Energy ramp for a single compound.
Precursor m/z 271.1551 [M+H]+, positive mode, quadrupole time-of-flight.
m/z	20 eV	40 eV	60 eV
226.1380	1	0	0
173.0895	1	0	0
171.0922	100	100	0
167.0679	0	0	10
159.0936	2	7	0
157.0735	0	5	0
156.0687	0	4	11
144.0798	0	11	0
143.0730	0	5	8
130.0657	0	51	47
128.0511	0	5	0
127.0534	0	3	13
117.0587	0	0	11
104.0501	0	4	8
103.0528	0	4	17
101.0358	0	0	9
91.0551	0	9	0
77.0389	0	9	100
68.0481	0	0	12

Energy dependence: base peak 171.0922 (C11H11N2+) at low CE -> 77.0389 (C6H5+) at high CE.
1. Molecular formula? C15H18N4O
2. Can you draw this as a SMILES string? n1(-c2ccccc2)cc(CNC2(C(N)=O)CC2)c(C)n1
